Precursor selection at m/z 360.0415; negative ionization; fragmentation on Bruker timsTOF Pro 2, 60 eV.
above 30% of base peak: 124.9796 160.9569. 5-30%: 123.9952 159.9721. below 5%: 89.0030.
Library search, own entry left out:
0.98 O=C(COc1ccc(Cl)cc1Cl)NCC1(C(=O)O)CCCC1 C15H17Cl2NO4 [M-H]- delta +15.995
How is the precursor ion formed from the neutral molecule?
[M-H]-
Formulas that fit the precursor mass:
C15H17Cl2NO5 (+1.1 ppm), C11H10ClF2N7O3 (-3.9 ppm), C13H10F3N3O6 (-9.4 ppm); 132 CHNOPSFCl formulas within 10 ppm
Identify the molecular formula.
C15H17Cl2NO5
Formula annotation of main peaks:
160.9569 C6H3Cl2O-; 124.9796 C6H2ClO-; 89.0030 C6HO-
Q: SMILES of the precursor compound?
O=C(NC1(CC(=O)O)CCOC1)C(C)Oc1ccc(Cl)cc1Cl
Name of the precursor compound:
2-{3-[2-(2,4-dichlorophenoxy)propanamido]oxolan-3-yl}acetic acid
